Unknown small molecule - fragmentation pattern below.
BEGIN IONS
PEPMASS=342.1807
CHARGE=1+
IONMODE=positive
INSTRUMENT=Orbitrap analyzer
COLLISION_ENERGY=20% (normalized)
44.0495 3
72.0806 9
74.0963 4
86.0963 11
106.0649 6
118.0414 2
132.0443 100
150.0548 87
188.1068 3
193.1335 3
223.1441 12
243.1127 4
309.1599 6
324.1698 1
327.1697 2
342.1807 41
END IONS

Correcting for [M+H]+, the parent compound comes out at 342.1807 - 1.0073 = 341.1734 Da.
21 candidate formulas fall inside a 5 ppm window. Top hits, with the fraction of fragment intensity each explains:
C13H24N7O2P +1.5 ppm, 97%
C19H23N3O3 -1.5 ppm, 100%
C12H20FN9O2 +3.0 ppm, 96%
C12H23N9OS -3.5 ppm, 65%
C16H24FN3O4 -4.9 ppm, 97%
Candidate C19H23N3O3 preferred (-1.5 ppm, RDBE 10); candidates such as C13H24N7O2P achieve the same coverage only with more heteroatom kinds.
Interpretation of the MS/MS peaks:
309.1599 C19H21N2O2+, loss of H3NO
223.1441 C12H19N2O2+, loss of C7H5NO
150.0548 C8H8NO2+, loss of C11H16N2O
132.0443 C8H6NO+, loss of C11H18N2O2
106.0649 C7H8N+, loss of C12H16N2O3
86.0963 C5H12N+, loss of C14H12N2O3
72.0806 C4H10N+, loss of C15H14N2O3
These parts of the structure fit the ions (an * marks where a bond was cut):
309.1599 *C(=O)c1ccc(CN(CCCC)C(=O)Nc2ccccc2)cc1
223.1441 *N(CCCC)Cc1ccc(C(=O)NO)cc1
150.0548 *Cc1ccc(C(=O)NO)cc1
132.0443 *Cc1ccc(C(=O)N*)cc1
The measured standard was Nexturastat A (C19H23N3O3), SMILES CCCCN(Cc1ccc(C(=O)NO)cc1)C(=O)Nc1ccccc1.
Predicted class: Benzenoids > Benzene and substituted derivatives > N-phenylureas
